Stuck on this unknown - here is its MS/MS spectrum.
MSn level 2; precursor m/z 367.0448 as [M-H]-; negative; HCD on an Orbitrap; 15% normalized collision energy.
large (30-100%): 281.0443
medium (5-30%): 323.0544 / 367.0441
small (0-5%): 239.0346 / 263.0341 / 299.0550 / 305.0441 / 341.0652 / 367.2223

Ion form [M-H]-; neutral M computed as 367.0448 + 1.0073 = 368.0521.
The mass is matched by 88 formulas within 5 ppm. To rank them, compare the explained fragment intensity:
C13H19ClFN2O3PS -1.6 ppm, 98%
C19H12O8 -3.1 ppm, 98%
C13H13FN6O2S2 -1.3 ppm, 97%
Parsimony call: C19H12O8 (-3.1 ppm, RDBE 14) beats C13H19ClFN2O3PS, which covers the fragments equally but needs more heteroatom kinds.
Formulas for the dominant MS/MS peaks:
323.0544 C18H11O6-, loss of carbon dioxide (CO2)
299.0550 C16H11O6-, loss of C3O2
281.0443 C16H9O5-, loss of C3H2O3
239.0346 C14H7O4-, loss of C5H4O4
What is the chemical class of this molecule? Benzenoids > Anthracenes > Anthracenecarboxylic acids and derivatives
It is Diacerein, C19H12O8; SMILES string CC(=O)Oc1cccc2c1C(=O)c1c(OC(C)=O)cc(C(=O)O)cc1C2=O.
